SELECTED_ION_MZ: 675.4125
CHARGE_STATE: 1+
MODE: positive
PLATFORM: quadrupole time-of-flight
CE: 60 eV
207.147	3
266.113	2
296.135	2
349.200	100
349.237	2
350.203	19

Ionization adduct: [2M+Na]+
Molecular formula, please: C19H26N4O
Peak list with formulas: 349.200 C19H26N4NaO+
Tentative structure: c1(CNC(c2ccccc2OC)C2CCCC2)nnc2n1CCC2
